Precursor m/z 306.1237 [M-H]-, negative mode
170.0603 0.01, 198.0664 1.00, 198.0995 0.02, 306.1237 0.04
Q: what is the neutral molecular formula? C18H17N3O2. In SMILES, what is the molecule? Cc1cc(NNC(=O)OCc2ccccc2)c2ccccc2n1. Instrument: Orbitrap ID-X. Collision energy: 15% (normalized).
